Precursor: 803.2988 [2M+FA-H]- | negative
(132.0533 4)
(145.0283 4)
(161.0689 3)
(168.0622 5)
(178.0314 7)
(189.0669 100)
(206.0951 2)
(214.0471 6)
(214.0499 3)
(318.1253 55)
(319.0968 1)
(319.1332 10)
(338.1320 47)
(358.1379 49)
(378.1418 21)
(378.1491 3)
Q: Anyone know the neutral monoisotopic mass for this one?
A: 379.1508
Q: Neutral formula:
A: C19H20F3N3O2
Q: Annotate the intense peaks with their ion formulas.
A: 318.1253 C19H16N3O2-, 189.0669 C10H9N2O2-
Q: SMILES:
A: CNC(=O)c1ccc(CNC(=O)NC(C)c2ccc(C(F)(F)F)cc2)cc1
Q: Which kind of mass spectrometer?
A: Bruker timsTOF Pro 2
Q: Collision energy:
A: 60 eV
Q: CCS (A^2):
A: 272.2
